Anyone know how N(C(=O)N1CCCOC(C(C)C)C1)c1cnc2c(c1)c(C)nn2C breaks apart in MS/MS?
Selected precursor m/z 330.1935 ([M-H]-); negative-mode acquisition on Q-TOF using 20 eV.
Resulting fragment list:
| m/z | rel. int. |
|---|---|
| 112.1124 | 857 |
| 142.1234 | 170 |
| 161.0820 | 27 |
| 187.0621 | 141 |
| 330.1927 | 999 |
CCS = 198.0
